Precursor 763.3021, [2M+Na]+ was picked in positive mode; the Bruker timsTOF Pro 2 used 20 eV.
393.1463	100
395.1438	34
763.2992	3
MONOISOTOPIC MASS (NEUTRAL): 370.1560. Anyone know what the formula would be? C20H23ClN4O.
